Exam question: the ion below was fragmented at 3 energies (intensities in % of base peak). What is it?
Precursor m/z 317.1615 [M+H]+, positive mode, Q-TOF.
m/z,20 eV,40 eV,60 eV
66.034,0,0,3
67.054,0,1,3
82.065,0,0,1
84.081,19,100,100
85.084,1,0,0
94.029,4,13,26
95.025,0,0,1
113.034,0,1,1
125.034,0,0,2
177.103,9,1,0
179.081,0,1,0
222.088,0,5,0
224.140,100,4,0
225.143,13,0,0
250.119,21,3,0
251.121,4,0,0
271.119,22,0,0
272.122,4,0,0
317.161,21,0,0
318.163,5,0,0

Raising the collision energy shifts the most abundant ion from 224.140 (C11H18N3O2+) to 84.081 (C5H10N+).
1. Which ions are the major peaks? 271.119 C14H15N4O2+; 250.119 C12H16N3O3+; 224.140 C11H18N3O2+; 94.029 C5H4NO+; 84.081 C5H10N+
2. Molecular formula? C16H20N4O3
3. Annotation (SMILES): [nH]1cccc1C(=O)N1CCCC(n2cc(C(=O)OCC)cn2)C1
